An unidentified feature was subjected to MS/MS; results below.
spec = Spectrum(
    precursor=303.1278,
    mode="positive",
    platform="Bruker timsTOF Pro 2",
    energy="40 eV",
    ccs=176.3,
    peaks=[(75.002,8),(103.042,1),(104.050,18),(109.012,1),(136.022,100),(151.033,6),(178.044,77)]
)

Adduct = [M+H]+
Formula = C15H18N4OS
Groups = urea; benzene ring
Smiles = O=C(Nc1nc(-c2ccccc2)ns1)NC1CCCCC1
